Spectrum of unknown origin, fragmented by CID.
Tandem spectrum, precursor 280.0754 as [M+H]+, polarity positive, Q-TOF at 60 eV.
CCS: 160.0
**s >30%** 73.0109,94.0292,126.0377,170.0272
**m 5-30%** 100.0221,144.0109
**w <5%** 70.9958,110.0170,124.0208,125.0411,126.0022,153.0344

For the [M+H]+ case the neutral comes to 280.0754 - 1.0073 = 279.0681 Da.
formula_candidates=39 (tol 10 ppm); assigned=C12H13N3O3S; error=+1.3 ppm; rdbe=8
The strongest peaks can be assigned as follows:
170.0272 C7H8NO2S+, loss of C5H6N2O
144.0109 C5H6NO2S+, loss of C7H8N2O
126.0377 C6H8NS+, loss of C6H6N2O3
126.0022 C5H4NOS+, loss of C7H10N2O2
124.0208 C6H6NS+, loss of C6H8N2O3
100.0221 C4H6NS+, loss of C8H8N2O3
94.0292 C5H4NO+, loss of C7H10N2O2S
Output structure Cc1nc(C(C)NC(=O)c2ccc[nH]2)sc1C(=O)O, formula C12H13N3O3S.
